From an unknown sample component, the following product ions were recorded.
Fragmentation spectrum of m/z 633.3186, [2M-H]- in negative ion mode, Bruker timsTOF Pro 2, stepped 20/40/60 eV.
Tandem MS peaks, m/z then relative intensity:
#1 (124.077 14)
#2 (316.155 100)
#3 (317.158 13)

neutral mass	317.1627
fragments	316.155 C18H22NO4-, 124.077 C7H10NO-
formula	C18H23NO4
rdbe	8
groups	carboxylic acid; amide; methoxy; benzene ring
smiles	COc1ccccc1CC(CNC(=O)C1C2CCCC21)C(=O)O
